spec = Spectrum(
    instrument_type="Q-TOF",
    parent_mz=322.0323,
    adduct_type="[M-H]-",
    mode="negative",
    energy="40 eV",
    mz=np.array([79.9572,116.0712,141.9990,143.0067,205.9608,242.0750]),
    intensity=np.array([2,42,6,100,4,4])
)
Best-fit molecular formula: C12H15ClFNO4S. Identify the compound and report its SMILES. CCCN(CC(=O)O)S(=O)(=O)Cc1cc(F)ccc1Cl.
